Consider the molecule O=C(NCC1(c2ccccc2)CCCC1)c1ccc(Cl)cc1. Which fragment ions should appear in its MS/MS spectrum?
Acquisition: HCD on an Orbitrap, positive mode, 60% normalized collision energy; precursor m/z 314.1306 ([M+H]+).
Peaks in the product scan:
S over 30%: m/z 91.0538 [C7H7+]	138.9942 [C7H4ClO+]
M 5 to 30%: m/z 44.0129 [CH2NO+]	81.0695 [C6H9+]	117.0696 [C9H9+]	139.0055	156.0209 [C7H7ClNO+]
W up to 5%: m/z 67.0539 [C5H7+]	79.0538 [C6H7+]	113.0149 [C6H6Cl+]	129.0099
